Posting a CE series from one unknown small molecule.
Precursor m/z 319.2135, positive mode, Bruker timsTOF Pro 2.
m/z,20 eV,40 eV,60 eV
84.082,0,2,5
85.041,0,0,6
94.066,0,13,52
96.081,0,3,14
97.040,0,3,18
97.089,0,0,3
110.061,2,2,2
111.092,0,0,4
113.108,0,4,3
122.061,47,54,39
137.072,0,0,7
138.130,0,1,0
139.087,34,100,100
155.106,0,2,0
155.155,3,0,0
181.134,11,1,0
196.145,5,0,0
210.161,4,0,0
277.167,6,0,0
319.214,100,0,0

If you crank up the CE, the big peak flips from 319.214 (C17H27N4O2+) to 139.087 (C7H11N2O+).
{"adduct": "[M+H]+", "fragments": "181.134 C10H17N2O+; 139.087 C7H11N2O+; 122.061 C7H8NO+; 97.040 C4H5N2O+; 96.081 C6H10N+; 94.066 C6H8N+", "formula": "C17H26N4O2", "smiles": "CC1CC(N2CCCC2)CN1C(=O)NCc1cnc(C2CC2)o1"}
